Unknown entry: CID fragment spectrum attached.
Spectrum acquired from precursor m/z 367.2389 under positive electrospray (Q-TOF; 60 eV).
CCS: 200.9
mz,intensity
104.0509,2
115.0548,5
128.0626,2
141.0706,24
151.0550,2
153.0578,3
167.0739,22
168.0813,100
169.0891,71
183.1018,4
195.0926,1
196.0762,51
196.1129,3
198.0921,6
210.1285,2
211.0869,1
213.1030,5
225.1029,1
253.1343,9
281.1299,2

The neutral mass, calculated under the [M+H]+ assumption, is 367.2389 - 1.0073 = 366.2316 Da.
32 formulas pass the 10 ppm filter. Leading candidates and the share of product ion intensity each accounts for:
C23H30N2O2 +2.4 ppm, 98%
C16H27FN8O +6.7 ppm, 41%
C18H28F2N6 -7.4 ppm, 40%
C19H26N8 +9.8 ppm, 74%
Peak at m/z 281.1299: consistent with C17H17N2O2+ from C23H30N2O2, impossible for C19H26N8.
With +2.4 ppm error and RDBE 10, C23H30N2O2 fits the fragments better than the alternatives.
The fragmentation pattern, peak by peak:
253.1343 C16H17N2O+, loss of C7H14O
213.1030 C13H13N2O+, loss of C10H18O
198.0921 C13H12NO+, loss of C10H19NO
196.0762 C13H10NO+, loss of C10H21NO
169.0891 C12H11N+, loss of C11H20NO2
168.0813 C12H10N+, loss of C11H21NO2
167.0739 C12H9N+, loss of C11H22NO2
Product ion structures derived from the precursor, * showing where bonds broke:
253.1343 *CC(*)CNC(=O)c1ccc(-c2ccccc2)nc1C
213.1030 *NC(=O)c1ccc(-c2ccccc2)nc1C
198.0921 *C(=O)c1ccc(-c2ccccc2)nc1C
196.0762 *C(=O)c1ccc(-c2ccccc2)nc1C
Confirmed: Cc1nc(-c2ccccc2)ccc1C(=O)NCC1CCCOC1C(C)(C)C (C23H30N2O2).
